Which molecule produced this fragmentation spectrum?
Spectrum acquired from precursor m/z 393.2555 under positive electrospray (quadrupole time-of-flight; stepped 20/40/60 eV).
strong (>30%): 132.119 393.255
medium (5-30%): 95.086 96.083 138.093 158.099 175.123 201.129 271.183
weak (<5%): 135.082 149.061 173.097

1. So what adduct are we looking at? [M+H]+
2. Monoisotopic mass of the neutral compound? 392.2475
3. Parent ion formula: C22H34FN2O3+
4. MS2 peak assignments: 175.123 C11H15N2+, 158.099 C8H13FNO+, 132.119 C7H15FN+
5. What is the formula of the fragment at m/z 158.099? C8H13FNO+
6. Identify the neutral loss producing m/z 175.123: C11H19FO3
7. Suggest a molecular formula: C22H33FN2O3
8. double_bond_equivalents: 7
9. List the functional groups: methoxy, urea, benzene ring, piperidine
10. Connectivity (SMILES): COc1ccc(C)cc1C1(CNC(=O)N2CCCC(CCF)C2)CCOCC1
11. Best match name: 3-(2-fluoroethyl)-N-{[4-(2-methoxy-5-methylphenyl)oxan-4-yl]methyl}piperidine-1-carboxamide
